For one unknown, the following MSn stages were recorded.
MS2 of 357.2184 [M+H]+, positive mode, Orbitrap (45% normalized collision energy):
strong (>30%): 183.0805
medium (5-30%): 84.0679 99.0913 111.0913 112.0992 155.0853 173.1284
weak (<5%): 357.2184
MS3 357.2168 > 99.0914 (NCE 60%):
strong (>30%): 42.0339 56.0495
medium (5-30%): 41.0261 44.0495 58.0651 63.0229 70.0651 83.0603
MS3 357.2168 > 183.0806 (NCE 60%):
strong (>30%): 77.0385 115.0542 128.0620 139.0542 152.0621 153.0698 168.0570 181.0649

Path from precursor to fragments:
C21H29N2O3+ -(C16H18O3)-> C5H11N2+
C21H29N2O3+ -(C8H18N2O2)-> C13H11O+
Q: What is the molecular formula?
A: C21H28N2O3
Q: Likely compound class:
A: Benzenoids > Benzene and substituted derivatives > Diphenylethers
Q: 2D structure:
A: OCCOCCN1CCN(Cc2cccc(Oc3ccccc3)c2)CC1
